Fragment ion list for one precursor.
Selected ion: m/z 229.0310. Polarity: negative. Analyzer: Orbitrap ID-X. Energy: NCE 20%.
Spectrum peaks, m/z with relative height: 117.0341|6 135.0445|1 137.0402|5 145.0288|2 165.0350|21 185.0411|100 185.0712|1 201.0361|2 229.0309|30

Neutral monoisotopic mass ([M-H]-): 229.0310 + 1.0073 = 230.0383 Da
14 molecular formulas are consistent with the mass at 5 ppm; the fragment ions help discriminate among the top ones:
C5H9ClF2N4O2 +0.3 ppm, 26%
C13H7FO3 +1.5 ppm, 25%
C6H13ClFN2O2P -1.9 ppm, 99%
C10H8F2O4 -3.4 ppm, 99%
Result: C10H8F2O4 (-3.4 ppm, RDBE 6). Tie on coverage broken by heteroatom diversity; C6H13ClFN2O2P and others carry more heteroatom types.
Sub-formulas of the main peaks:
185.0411 C9H7F2O2-, loss of carbon dioxide (CO2)
165.0350 C9H6FO2-, loss of CHFO2
137.0402 C8H6FO-, loss of C2HFO3
117.0341 C8H5O-, loss of C2H2F2O3
Formula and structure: C10H8F2O4; O=C(O)C1Cc2ccc(OC(F)F)cc2O1
